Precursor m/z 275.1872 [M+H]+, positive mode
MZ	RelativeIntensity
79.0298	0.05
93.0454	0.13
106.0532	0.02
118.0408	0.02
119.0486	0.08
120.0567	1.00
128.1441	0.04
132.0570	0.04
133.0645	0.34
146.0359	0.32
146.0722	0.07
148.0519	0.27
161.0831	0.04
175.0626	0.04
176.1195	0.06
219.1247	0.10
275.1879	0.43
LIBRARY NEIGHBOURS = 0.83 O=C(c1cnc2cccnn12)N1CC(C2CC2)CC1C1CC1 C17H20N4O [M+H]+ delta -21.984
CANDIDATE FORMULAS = C15H22N4O (+2.1 ppm), C13H27N2O2P (-4.0 ppm), C14H27ClN2O (-4.6 ppm), C14H26O5 (+6.9 ppm), C8H19FN10 (+7.7 ppm); 8 CHNOPSFCl formulas within 10 ppm
FORMULA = C15H22N4O
PRECURSOR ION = C15H23N4O+
SMILES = CCCCN(CCCC)C(=O)c1cnc2cccnn12
INSTRUMENT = Bruker timsTOF Pro 2
COLLISION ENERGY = 40 eV
CCS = 172.1
